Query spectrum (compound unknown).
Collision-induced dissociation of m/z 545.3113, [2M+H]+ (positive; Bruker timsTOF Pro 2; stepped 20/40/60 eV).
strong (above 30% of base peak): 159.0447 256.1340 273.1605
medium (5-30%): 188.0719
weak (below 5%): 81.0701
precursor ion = C32H41N4O4+
formula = C16H20N2O2
rdbe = 8
groups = amide, primary amine, benzene ring, piperidine, furan
smiles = Cc1ccc2oc(C(=O)N3CCC(C)(N)CC3)cc2c1
